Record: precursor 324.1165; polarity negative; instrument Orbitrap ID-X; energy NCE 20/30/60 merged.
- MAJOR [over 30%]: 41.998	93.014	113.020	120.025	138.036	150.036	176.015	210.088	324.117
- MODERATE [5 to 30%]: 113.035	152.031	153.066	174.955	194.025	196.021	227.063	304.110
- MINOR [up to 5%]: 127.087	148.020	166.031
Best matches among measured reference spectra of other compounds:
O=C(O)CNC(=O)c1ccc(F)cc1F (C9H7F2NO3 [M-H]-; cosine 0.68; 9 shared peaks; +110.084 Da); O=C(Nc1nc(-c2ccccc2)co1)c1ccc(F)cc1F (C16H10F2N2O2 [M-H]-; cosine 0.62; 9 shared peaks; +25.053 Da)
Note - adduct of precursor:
[M-H]-
What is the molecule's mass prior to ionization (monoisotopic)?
325.1238
Which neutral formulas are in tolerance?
C15H17F2N3O3 (-0.1 ppm), C11H16FN9S (+1.3 ppm), C10H15N9O4 (-2.8 ppm), C12H18F3N3O4 (-3.6 ppm); 25 CHNOPSFCl formulas within 5 ppm
Candidate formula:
C15H17F2N3O3
Calculated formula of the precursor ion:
C15H16F2N3O3-
Assign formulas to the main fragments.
210.088 C9H12N3O3-, 176.015 C9H3FNO2-, 93.014 C6H2F-
Total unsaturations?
8
Output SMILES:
CC1CN(C(=O)CNC(=O)c2ccc(F)cc2F)CC(=O)N1C
